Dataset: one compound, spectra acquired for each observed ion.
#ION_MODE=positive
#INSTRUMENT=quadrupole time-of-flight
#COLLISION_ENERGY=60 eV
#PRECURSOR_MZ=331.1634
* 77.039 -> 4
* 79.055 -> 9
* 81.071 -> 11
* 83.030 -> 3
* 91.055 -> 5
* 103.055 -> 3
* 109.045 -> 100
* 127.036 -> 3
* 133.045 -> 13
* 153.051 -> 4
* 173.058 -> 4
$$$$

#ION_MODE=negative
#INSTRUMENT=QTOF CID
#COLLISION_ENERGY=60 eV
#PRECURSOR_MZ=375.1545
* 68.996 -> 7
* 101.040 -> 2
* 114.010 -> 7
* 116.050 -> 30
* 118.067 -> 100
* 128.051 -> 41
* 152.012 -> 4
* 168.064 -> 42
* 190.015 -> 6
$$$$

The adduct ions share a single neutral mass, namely 330.1561 from 331.1634 as [M+H]+; 330.1563 from 375.1545 as [M+HCOO]-.
{"formula": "C16H21F3N2O2", "fragments": "from the [M+H]+ precursor, 173.058 C9H8F3+; 153.051 C9H7F2+; 133.045 C9H6F+; 81.071 C6H9+", "smiles": "O=C(NC1CCC(O)CC1)NC(Cc1ccccc1)C(F)(F)F"}
